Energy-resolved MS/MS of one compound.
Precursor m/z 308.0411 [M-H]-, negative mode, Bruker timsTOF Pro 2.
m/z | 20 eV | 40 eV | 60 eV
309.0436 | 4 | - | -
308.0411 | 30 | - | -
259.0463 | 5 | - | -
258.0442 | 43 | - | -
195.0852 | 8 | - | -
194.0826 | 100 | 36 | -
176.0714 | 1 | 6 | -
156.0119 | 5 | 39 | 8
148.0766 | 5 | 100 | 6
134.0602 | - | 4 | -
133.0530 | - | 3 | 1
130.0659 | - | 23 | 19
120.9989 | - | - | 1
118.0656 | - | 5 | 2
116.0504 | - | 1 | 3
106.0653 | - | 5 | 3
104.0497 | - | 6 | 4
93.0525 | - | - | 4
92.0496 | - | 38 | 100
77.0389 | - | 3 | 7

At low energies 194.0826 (C10H12NO3-) dominates the spectrum; 92.0496 (C6H6N-) does so at high energies.
Q: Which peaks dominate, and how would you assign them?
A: 258.0442 C10H12NO5S-, 194.0826 C10H12NO3-, 148.0766 C9H10NO-, 130.0659 C9H8N-, 92.0496 C6H6N-
Q: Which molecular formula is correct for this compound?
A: C11H13F2NO5S
Q: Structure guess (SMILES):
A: CC(O)(CNc1ccccc1S(=O)(=O)C(F)F)C(=O)O
Q: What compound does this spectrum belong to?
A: 3-[(2-difluoromethanesulfonylphenyl)amino]-2-hydroxy-2-methylpropanoic acid
